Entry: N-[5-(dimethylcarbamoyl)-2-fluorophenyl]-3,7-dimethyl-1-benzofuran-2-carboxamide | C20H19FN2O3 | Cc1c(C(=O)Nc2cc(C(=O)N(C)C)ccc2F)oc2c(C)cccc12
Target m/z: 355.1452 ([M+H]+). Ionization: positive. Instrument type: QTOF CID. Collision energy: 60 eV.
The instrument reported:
m/z 267.069 : 8 = C16H10FNO2+; 234.092 : 7 = C16H12NO+; 173.060 : 100 = C11H9O2+; 164.017 : 5; 145.065 : 5 = C10H9O+; 117.070 : 32 = C9H9+; 115.055 : 34 = C9H7+; 91.055 : 17.
